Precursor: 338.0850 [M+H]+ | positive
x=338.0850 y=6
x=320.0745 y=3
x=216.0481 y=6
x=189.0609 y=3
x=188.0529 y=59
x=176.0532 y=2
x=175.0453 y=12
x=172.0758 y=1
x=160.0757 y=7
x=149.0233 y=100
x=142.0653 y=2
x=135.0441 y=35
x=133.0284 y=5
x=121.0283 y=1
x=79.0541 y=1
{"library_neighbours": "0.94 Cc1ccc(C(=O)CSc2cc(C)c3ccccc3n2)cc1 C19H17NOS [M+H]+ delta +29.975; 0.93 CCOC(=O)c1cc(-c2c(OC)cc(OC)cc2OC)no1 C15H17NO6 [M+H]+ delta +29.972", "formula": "C19H15NO3S", "rdbe": "13", "smiles": "Cc1cc(SCC(=O)c2ccc3c(c2)OCO3)nc2ccccc12", "instrument": "Orbitrap ID-X", "collision_energy": "NCE 45%"}
